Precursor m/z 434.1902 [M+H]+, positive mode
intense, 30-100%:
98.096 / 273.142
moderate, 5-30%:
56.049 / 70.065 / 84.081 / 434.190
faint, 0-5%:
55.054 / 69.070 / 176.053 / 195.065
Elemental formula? C25H27N3O2S. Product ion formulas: 273.142 C16H21N2S+, 98.096 C6H12N+, 56.049 C3H6N+. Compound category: Piperazines. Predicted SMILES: O=c1ccc2ccc(OCCCCN3CCN(c4cccc5sccc45)CC3)cc2[nH]1. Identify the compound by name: Brexpiprazole. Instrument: Orbitrap ID-X, MSn scans merged into one pseudo-MS2. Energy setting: NCE 20/30/40/60 merged.
